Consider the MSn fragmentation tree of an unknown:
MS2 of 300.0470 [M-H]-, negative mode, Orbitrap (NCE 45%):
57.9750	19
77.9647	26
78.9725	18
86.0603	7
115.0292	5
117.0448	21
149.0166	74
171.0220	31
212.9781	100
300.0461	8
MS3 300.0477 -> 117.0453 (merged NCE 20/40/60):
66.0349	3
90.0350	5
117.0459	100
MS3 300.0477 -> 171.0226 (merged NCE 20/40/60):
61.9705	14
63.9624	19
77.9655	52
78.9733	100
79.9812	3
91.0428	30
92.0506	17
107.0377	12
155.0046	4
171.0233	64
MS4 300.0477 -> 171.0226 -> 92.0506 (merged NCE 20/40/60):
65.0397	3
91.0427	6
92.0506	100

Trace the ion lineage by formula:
C11H14N3O3S2- -(C5H7NOS)-> C6H7N2O2S- -(HNO2S)-> C6H6N-
1. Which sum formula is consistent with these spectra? C11H15N3O3S2
2. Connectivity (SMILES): NS(=O)(=O)c1ccc(NC(=S)N2CCOCC2)cc1
